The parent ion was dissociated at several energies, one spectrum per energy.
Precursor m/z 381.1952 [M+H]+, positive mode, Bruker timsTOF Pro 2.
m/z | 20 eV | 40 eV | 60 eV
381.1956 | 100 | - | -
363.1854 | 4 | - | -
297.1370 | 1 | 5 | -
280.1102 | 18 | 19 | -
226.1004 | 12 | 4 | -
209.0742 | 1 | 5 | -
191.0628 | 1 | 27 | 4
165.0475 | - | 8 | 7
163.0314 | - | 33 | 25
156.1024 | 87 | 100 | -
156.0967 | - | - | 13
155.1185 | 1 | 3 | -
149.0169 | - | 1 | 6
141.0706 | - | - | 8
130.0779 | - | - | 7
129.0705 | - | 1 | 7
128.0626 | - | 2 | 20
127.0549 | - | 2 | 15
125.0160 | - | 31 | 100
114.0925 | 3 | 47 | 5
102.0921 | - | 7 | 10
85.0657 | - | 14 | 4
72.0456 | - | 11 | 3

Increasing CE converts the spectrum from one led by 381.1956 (C20H30ClN2O3+) to one led by 125.0160 (C7H6Cl+).
formula: C20H29ClN2O3
smiles: CC(C)(C)C(=O)NCCC(=O)NCC1(c2ccc(Cl)cc2)CCOCC1
